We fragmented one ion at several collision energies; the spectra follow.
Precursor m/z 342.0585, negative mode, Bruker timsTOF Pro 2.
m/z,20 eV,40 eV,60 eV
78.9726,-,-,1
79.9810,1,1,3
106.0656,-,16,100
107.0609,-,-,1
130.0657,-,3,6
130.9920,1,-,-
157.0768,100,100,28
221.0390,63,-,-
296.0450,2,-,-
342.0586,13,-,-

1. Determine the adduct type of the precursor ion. [M-H]-
2. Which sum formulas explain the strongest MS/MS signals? 221.0390 C10H9N2O2S-, 157.0768 C10H9N2-
3. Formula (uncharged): C13H17N3O4S2
4. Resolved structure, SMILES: Cc1cccc(-n2ccnc2S(=O)(=O)CCCS(N)(=O)=O)c1
